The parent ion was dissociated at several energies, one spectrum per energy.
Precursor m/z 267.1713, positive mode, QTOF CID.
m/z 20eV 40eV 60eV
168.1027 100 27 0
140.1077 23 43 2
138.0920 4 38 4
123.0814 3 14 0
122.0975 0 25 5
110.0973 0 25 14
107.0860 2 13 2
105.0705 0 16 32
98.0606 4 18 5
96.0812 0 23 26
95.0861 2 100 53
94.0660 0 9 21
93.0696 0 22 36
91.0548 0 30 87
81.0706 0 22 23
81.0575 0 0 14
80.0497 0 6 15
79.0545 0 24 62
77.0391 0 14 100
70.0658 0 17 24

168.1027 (C9H14NO2+) dominates at low energy and 77.0391 (C6H5+) at high energy.
Precursor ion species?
[M+H]+
Formula:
C14H22N2O3
Report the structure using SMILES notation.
O=C(NC1C2COCC21)N1CCC(C2CCOC2)C1
